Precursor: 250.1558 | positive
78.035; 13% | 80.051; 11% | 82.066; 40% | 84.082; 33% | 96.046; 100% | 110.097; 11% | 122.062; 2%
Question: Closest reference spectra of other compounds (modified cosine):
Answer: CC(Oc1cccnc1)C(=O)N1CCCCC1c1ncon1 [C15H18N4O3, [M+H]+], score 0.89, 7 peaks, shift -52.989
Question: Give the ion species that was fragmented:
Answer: [M+H]+
Question: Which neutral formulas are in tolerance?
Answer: C10H20FN3O3 (-1.4 ppm), C13H19N3O2 (+3.2 ppm), C11H24NO3P (-3.4 ppm); 5 CHNOPSFCl formulas within 10 ppm
Question: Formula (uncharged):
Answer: C13H19N3O2
Question: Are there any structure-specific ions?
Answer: 84.082 = tetrahydropyridinium (piperidine type)
Question: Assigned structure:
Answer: CC(Oc1cccnc1)C(=O)N1CCCC(N)C1
Question: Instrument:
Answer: Bruker timsTOF Pro 2
Question: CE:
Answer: 60 eV
Question: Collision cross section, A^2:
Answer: 157.4
